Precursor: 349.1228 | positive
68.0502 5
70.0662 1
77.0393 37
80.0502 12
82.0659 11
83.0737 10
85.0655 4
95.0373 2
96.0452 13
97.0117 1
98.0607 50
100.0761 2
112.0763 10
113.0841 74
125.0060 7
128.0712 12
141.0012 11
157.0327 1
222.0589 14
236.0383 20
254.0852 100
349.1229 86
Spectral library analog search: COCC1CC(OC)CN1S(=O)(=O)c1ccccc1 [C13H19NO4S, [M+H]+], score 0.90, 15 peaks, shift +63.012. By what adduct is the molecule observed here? [M+H]+. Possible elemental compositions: C17H18ClFN4O (+0.6 ppm), C12H15F3N6O3 (-0.7 ppm), C17H20N2O4S (+3.3 ppm), C19H21ClO4 (+7.7 ppm); 93 CHNOPSFCl formulas within 10 ppm. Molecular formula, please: C17H20N2O4S. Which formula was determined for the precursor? C17H21N2O4S+. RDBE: 9. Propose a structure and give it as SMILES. COC1CC(COc2cccnc2)N(S(=O)(=O)c2ccccc2)C1. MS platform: Bruker timsTOF Pro 2. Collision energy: stepped 20/40/60 eV. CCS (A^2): 173.6.
